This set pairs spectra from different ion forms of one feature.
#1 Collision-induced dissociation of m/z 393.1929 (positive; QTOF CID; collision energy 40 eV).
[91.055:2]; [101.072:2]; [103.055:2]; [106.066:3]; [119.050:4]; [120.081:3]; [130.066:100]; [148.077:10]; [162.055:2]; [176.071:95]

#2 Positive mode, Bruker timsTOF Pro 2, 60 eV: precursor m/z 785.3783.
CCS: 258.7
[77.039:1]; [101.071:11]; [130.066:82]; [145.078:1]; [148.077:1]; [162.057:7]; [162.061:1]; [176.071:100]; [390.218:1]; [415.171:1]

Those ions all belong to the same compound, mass 392.1856 from 393.1929 as [M+H]+, 392.1855 from 785.3783 as [2M+H]+.
1. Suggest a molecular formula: C22H24N4O3
2. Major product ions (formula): from the [M+H]+ precursor, 176.071 C10H10NO2+; 148.077 C9H10NO+; 130.066 C9H8N+; 119.050 C8H7O+; 106.066 C7H8N+
3. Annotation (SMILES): CCN(Cc1ccc2[nH]ccc2c1)C(=O)NC(C)c1ccc2c(c1)NC(=O)CO2
4. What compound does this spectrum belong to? 3-ethyl-3-[(1H-indol-5-yl)methyl]-1-[1-(3-oxo-3,4-dihydro-2H-1,4-benzoxazin-6-yl)ethyl]urea
